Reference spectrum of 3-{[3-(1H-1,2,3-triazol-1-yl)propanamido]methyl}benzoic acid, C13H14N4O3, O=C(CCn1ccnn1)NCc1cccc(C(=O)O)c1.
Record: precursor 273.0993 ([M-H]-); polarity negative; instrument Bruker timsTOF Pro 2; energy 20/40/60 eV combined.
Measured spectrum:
Abundant (> 30 %) at m/z 160.077 [C10H10NO-], 204.067 [C11H10NO3-].
Less abundant (5–30 %) at m/z 68.026 [C2H2N3-], 273.099 [C13H13N4O3-].
